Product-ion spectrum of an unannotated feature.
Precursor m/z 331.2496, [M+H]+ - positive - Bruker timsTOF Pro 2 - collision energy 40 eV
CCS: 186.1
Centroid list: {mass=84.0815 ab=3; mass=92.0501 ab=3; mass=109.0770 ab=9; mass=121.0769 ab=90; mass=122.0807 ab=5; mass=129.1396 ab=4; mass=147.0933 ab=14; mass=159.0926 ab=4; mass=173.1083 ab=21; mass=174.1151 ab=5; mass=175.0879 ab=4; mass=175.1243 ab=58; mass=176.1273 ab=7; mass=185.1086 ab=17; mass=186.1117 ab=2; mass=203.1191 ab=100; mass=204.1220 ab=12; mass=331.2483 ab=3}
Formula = C19H30N4O
Name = dimethyl({1-[1-(5-methylpyridin-2-yl)piperidine-4-carbonyl]pyrrolidin-3-yl}methyl)amine
Smiles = Cc1ccc(N2CCC(C(=O)N3CCC(CN(C)C)C3)CC2)nc1
